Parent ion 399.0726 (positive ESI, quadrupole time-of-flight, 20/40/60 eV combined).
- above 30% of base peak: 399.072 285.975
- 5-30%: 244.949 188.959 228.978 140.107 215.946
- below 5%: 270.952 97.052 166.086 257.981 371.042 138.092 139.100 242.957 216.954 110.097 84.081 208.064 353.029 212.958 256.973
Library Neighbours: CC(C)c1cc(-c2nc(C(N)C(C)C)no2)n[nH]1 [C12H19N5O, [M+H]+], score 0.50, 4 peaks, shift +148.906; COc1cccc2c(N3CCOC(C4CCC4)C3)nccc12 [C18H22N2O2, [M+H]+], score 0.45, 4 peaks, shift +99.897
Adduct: [M+H]+
Neutral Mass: 398.0641
Formula: C17H20BrFN2O3
Fragments: 285.975 C10H8BrFN2O2+, 244.949 C8H5BrFNO2+, 215.946 C7H4BrFNO+, 188.959 C6H5BrFN+, 166.086 C9H12NO2+, 140.107 C8H14NO+, 97.052 C5H7NO+
Groups: amide, benzene ring, aryl fluoride, aryl bromide
Smiles: CCOc1cc(Br)c(F)cc1NC(=O)c1oc(CC(C)C)nc1C
